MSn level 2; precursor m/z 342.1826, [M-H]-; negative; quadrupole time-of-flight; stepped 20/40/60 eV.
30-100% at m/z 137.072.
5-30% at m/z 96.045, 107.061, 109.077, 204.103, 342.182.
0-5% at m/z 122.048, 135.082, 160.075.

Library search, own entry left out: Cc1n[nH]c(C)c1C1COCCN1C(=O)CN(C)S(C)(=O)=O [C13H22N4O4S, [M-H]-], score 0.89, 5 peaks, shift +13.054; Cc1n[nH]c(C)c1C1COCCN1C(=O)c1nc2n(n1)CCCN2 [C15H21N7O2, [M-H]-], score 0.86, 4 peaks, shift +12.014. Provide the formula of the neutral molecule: C19H25N3O3. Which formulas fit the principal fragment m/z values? 204.103 C12H14NO2-; 137.072 C7H9N2O-; 122.048 C6H6N2O-; 109.077 C6H9N2-; 107.061 C6H7N2-; 96.045 C5H6NO-. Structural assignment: Cc1n[nH]c(C)c1C1COCCN1C(=O)c1ccc(C(C)C)cc1O.
